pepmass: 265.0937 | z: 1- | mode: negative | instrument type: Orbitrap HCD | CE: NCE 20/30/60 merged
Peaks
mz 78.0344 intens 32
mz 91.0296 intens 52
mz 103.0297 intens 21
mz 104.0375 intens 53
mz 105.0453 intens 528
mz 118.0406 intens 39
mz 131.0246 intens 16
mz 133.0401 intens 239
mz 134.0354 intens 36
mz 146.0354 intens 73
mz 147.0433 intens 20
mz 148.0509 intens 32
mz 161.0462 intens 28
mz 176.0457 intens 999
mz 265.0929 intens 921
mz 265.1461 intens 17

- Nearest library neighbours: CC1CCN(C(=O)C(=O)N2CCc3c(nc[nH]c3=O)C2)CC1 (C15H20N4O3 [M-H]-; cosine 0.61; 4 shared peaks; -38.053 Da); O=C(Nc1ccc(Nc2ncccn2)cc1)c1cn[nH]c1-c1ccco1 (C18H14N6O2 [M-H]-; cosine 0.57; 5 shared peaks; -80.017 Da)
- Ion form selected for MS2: [M-H]-
- State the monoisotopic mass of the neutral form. 266.1015
- Suggest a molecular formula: C11H14N4O4
- Which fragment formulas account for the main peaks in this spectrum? 176.0457 C8H6N3O2-; 148.0509 C7H6N3O-; 146.0354 C7H4N3O-; 134.0354 C6H4N3O-; 133.0401 C7H5N2O-; 118.0406 C6H4N3-; 78.0344 C5H4N-
- What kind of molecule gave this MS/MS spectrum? Pyrrolopyrimidines
- Annotated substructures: alcohol; secondary amine; pyrrolidine; pyrimidine
- In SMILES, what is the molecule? O=c1nc[nH]c2c(C3NC(CO)C(O)C3O)c[nH]c12
- Compound: Forodesine
